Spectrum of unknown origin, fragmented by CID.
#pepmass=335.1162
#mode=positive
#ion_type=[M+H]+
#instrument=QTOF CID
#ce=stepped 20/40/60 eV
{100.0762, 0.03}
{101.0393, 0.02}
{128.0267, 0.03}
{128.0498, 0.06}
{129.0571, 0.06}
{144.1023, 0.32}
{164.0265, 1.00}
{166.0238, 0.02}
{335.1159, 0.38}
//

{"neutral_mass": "334.1084", "precursor_ion": "C17H20ClN2O3+", "fragments": "164.0265 C9H7ClN+, 144.1023 C7H14NO2+, 129.0571 C9H7N+, 128.0498 C9H6N+, 100.0762 C5H10NO+", "formula": "C17H19ClN2O3", "smiles": "C(=O)(Cc1c[nH]c2cccc(Cl)c12)N1CCOC2COCCC21"}
